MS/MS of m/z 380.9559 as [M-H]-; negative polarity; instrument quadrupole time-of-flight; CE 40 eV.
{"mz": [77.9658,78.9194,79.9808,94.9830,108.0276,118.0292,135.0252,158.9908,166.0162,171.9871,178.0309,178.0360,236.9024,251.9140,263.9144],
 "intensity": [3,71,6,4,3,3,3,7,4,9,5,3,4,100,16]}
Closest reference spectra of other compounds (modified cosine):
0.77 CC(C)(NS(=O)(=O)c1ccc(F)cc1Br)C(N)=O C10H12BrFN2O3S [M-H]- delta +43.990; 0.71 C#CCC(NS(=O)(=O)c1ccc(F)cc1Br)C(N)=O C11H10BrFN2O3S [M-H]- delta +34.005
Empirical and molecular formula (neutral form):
C11H12BrFN2O5S
Assign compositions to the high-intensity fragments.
263.9144 C7H4BrFNO2S-, 251.9140 C6H4BrFNO2S-, 171.9871 C6H3FNO2S-, 79.9808 H2NO2S-, 78.9194 Br-
Count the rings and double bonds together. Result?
6
Groups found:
ester; amide; methoxy; sulfonamide; benzene ring; aryl fluoride; aryl bromide
Report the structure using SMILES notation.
COC(=O)CCNS(=O)(=O)c1cc(C(N)=O)c(F)cc1Br
